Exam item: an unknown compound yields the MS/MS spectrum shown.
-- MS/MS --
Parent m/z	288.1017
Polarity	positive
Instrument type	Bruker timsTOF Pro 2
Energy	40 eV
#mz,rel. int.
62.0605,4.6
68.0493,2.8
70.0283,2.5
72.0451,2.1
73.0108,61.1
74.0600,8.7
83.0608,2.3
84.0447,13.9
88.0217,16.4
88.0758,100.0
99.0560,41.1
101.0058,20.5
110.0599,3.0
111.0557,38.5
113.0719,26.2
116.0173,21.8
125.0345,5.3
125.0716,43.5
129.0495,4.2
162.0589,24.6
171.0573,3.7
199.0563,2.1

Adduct [M+H]+ -> M = 288.1017 - 1.0073 = 287.0944 Da
Entry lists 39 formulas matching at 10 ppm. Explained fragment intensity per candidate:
C11H17N3O4S +1.6 ppm, 99%
C12H13N7S -3.1 ppm, 87%
C9H14FN7OS -7.1 ppm, 100%
Equal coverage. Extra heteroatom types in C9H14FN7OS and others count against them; C11H17N3O4S stands (+1.6 ppm, RDBE 5).
What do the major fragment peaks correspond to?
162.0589 C6H12NO2S+, loss of C5H6N2O2
125.0716 C6H9N2O+, loss of C5H9NO3S
116.0173 C4H6NOS+, loss of C7H12N2O3
113.0719 C5H9N2O+, loss of C6H9NO3S
111.0557 C5H7N2O+, loss of C6H11NO3S
99.0560 C4H7N2O+, loss of C7H11NO3S
73.0108 C3H5S+, loss of C8H13N3O4
The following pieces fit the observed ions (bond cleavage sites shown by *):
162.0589 *C(C)SCC(=O)N(C)OC
116.0173 *CSC(C)C(=O)N*
99.0560 *Nc1cc(C)on1
73.0108 *CSC(*)C
With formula C11H17N3O4S, the structure that explains the spectrum is CON(C)C(=O)CSC(C)C(=O)Nc1cc(C)on1.
